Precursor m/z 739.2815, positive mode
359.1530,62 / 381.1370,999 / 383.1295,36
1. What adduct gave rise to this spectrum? [2M+Na]+
2. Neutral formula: C18H22N4O2S
3. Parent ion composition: C36H44N8NaO4S2+
4. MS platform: Bruker timsTOF Pro 2
5. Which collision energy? 40 eV
6. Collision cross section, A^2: 260.9
